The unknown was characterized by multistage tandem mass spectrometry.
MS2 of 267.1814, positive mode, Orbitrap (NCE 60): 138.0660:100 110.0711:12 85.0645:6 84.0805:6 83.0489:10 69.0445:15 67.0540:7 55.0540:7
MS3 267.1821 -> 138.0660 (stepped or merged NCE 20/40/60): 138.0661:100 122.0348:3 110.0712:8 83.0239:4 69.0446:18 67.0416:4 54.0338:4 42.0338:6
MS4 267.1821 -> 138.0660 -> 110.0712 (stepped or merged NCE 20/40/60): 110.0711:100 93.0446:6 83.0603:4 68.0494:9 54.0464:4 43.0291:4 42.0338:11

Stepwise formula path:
C13H23N4O2+ -(C7H15NO)-> C6H8N3O+ -(CO)-> C5H8N3+
What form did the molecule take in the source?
[M+H]+
Composition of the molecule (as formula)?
C13H22N4O2
Please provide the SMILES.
CCN(CC1CCCO1)C(=O)Nc1cc(C)nn1C
